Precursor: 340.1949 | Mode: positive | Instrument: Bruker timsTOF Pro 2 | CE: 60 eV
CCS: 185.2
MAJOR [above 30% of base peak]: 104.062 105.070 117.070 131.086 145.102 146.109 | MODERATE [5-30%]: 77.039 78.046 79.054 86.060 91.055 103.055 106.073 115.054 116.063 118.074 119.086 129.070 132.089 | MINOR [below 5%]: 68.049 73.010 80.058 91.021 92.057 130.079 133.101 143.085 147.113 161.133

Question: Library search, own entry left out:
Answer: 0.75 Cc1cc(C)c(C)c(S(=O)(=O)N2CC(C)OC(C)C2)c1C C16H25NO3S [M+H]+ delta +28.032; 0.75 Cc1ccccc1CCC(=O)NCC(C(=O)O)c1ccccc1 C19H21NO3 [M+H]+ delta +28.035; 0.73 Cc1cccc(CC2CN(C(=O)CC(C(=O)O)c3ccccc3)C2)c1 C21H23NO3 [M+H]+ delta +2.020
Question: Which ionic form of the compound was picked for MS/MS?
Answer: [M+H]+
Question: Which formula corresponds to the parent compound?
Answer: C18H29NO3S
Question: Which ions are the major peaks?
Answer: 146.109 C11H14+; 145.102 C11H13+; 131.086 C10H11+; 117.070 C9H9+; 105.070 C8H9+; 104.062 C8H8+; 103.055 C8H7+; 91.055 C7H7+
Question: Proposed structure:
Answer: CCCS(=O)(=O)C(C)C(=O)NCCc1ccc(C(C)(C)C)cc1
